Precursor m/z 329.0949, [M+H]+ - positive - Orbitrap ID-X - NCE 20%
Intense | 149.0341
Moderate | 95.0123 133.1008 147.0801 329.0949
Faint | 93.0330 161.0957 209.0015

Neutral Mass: 328.0882
Formula: C17H16N2O3S
Rdbe: 11
Smiles: Cc1cc(C)c(C(=O)CSc2nnc(-c3ccco3)o2)c(C)c1
